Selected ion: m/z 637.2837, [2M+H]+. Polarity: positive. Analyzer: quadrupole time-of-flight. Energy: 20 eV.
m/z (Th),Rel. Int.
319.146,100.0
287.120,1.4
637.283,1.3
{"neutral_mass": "318.1380", "formula": "C17H19FN2O3", "precursor_ion": "C34H39F2N4O6+"}
